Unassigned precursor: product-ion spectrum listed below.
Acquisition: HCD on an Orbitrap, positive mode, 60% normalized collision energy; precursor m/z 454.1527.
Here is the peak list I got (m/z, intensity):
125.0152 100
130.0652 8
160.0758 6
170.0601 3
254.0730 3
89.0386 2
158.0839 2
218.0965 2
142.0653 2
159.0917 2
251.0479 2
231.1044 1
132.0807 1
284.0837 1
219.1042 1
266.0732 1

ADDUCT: [M+H]+
NEUTRAL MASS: 453.1455
PRECURSOR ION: C24H25ClN3O4+
FRAGMENTS: 170.0601 C11H8NO+; 160.0758 C10H10NO+; 130.0652 C9H8N+; 125.0152 C7H6Cl+
DIAGNOSTIC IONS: 130.0652 = indolylmethyl (quinolinium); 125.0152 = chlorobenzyl
FORMULA: C24H24ClN3O4
RDBE: 14
CLASS: Peptidomimetics / Hybrid peptides
GROUPS: ester; amide; lactam; methoxy; benzene ring; indole; aryl chloride
SMILES: COC(=O)C(Cc1c[nH]c2ccccc12)NC(=O)C1CC(=O)N(Cc2ccc(Cl)cc2)C1
